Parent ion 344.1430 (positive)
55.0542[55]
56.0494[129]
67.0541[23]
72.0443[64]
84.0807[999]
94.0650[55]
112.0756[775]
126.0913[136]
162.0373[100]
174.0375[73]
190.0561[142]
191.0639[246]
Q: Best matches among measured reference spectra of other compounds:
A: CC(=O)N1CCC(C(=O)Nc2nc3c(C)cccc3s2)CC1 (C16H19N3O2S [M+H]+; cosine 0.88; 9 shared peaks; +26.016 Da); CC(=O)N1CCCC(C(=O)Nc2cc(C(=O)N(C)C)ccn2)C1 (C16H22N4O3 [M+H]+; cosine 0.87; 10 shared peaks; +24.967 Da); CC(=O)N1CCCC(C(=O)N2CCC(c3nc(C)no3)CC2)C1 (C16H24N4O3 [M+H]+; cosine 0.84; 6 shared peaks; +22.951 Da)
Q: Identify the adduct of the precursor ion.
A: [M+H]+
Q: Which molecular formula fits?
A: C18H21N3O2S
Q: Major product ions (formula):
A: 191.0639 C10H11N2S+, 190.0561 C10H10N2S+, 126.0913 C7H12NO+, 112.0756 C6H10NO+, 84.0807 C5H10N+
Q: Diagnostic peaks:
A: 84.0807 = tetrahydropyridinium (piperidine type)
Q: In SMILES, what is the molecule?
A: CC(=O)N1CCC(C(=O)NCc2ccnc(-c3cccs3)c2)CC1
Q: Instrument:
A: Orbitrap ID-X
Q: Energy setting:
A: 60% (normalized)
